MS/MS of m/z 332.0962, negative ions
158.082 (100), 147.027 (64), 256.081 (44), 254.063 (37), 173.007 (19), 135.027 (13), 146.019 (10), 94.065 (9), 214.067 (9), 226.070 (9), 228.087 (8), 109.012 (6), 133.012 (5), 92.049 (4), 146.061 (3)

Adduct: [M-H]-
Candidate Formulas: C17H19NO4S (0.0 ppm), C12H17ClF5N3 (+1.1 ppm), C14H18ClF2N3O2 (-6.3 ppm), C13H15N7O2S (+8.1 ppm), C11H17FN5O4P (+9.8 ppm); 66 CHNOPSFCl formulas within 10 ppm
Formula: C17H19NO4S
Groups: carboxylic acid; amide; methoxy; benzene ring; pyrrolidine; thiophene
Smiles: COCC1(C(=O)O)CCN(C(=O)Cc2csc3ccccc23)C1
Instrument: Bruker timsTOF Pro 2
Collision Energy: 40 eV
Ccs: 193.4
